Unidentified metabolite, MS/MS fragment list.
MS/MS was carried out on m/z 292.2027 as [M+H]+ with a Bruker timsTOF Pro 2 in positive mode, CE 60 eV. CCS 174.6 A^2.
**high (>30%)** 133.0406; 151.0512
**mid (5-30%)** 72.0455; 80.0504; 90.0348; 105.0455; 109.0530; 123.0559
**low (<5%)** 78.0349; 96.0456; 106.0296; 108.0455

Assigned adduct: [M+H]+. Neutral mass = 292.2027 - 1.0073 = 291.1954 Da.
Of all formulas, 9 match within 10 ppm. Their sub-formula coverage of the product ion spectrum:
C9H25N9S +0.2 ppm, 2%
C16H25N3O2 +2.6 ppm, 95%
C9H22FN9O +7.9 ppm, 10%
m/z 151.0512 fits C7H7N2O2+ from C16H25N3O2 but has no sub-formula in C9H22FN9O.
Since C16H25N3O2 explains more fragment intensity than any rival, it was chosen (+2.6 ppm, RDBE 6).
The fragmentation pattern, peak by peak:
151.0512 C7H7N2O2+, loss of C9H19N
133.0406 C7H5N2O+, loss of C9H21NO
123.0559 C6H7N2O+, loss of C10H19NO
109.0530 C6H7NO+, loss of C10H19N2O
106.0296 C6H4NO+, loss of C10H22N2O
105.0455 C6H5N2+, loss of C10H21NO2
90.0348 C6H4N+, loss of C10H22N2O2
80.0504 C5H6N+, loss of C11H20N2O2
72.0455 C3H6NO+, loss of C13H20N2O
Substructure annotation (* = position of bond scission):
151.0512 *Oc1cc(CNC(*)=O)ccn1
133.0406 *C(=O)NCc1ccnc(*)c1
123.0559 *NCc1ccnc(O*)c1
109.0530 *Cc1ccnc(O*)c1
The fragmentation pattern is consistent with CC1CCC(Oc2cc(CNC(=O)N(C)C)ccn2)CC1, formula C16H25N3O2.
